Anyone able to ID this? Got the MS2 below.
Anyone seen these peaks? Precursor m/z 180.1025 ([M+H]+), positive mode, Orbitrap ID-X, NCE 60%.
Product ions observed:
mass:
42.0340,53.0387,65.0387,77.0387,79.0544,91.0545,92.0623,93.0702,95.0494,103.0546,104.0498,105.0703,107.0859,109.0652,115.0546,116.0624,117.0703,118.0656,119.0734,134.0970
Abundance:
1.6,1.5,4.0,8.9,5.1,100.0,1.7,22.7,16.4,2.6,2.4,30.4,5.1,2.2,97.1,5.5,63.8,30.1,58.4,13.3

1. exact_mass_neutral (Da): 179.0946
2. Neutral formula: C10H13NO2
3. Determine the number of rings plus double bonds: 5
4. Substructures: carboxylic acid, primary amine, benzene ring
5. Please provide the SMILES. Cc1ccccc1CC(N)C(=O)O
